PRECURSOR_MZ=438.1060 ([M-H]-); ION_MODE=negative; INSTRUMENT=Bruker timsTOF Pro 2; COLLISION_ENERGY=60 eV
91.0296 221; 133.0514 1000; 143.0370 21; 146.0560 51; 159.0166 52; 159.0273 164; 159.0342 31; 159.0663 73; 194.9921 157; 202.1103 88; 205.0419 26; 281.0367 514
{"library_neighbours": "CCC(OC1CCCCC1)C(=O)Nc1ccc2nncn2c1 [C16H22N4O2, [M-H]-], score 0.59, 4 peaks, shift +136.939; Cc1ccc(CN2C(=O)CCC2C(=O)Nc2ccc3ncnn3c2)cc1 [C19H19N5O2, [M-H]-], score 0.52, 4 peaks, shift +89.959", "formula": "C18H17ClF3N7O", "fragments": "202.1103 C10H12N5-, 159.0166 C6H2F3N2-, 133.0514 C6H5N4-, 91.0296 C5H3N2-", "smiles": "Cc1ccnc2nc(C(=O)N3CCCN(c4ncc(C(F)(F)F)cc4Cl)CC3)nn12"}
